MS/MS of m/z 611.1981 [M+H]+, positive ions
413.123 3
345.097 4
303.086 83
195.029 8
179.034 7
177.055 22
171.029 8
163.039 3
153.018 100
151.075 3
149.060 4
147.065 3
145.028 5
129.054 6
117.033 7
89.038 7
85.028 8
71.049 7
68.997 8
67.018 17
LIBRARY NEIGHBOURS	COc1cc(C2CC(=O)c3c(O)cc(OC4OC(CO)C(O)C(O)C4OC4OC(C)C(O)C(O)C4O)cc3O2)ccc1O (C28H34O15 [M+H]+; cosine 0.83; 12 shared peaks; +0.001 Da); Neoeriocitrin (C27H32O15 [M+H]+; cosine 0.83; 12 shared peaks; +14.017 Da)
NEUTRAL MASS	610.1898
CANDIDATE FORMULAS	C28H34O15 (+1.7 ppm), C24H30ClF2N10O3P (+1.9 ppm), C34H31F4O4P (+2.0 ppm), C29H33ClF2N2O8 (+2.4 ppm), C22H34Cl2F2N10O2S (-3.9 ppm); 445 CHNOPSFCl formulas within 5 ppm
FORMULA	C28H34O15
CLASS	Flavonoid glycosides
SMILES	O(c1cc(O)c2c(c1)OC(c1ccc(OC)c(O)c1)CC2=O)C1OC(COC2OC(C)C(O)C(O)C2O)C(O)C(O)C1O
NAME	hesperidin
MAIN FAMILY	Rutaceae
INSTRUMENT	Orbitrap ID-X, MSn scans merged into one pseudo-MS2
COLLISION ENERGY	NCE 15/20/40/60 merged
